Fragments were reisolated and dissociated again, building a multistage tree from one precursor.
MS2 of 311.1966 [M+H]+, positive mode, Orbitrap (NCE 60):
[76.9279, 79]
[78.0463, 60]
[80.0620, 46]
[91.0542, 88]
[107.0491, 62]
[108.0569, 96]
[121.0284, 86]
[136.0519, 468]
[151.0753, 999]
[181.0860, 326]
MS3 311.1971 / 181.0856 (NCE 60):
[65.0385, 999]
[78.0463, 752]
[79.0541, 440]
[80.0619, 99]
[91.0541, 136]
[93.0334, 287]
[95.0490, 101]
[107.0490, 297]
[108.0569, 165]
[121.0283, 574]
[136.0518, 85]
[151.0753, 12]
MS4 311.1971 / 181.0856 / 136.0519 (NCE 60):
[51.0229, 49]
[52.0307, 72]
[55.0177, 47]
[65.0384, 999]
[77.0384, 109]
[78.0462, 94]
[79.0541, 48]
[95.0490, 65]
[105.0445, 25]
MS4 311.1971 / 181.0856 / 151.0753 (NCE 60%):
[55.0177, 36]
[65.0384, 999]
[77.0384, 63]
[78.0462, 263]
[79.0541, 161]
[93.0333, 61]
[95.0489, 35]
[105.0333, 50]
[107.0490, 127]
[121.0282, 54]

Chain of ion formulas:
C16H27N2O4+, minus C6H14N2O gives C10H13O3+, minus C2H5O gives C8H8O2+
C16H27N2O4+, minus C6H14N2O gives C10H13O3+, minus CH2O gives C9H11O2+
FORMULA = C16H26N2O4
SMILES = COc1cc(OC)c(OC)cc1CNCCN1CCOCC1
